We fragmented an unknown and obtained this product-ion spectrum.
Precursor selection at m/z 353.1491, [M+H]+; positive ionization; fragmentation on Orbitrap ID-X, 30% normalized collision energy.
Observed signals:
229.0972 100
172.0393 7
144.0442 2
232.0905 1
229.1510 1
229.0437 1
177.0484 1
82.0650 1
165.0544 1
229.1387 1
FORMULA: C20H20N2O4
SMILES: COc1ccccc1OCCN(C)C(=O)c1cc(=O)[nH]c2ccccc12
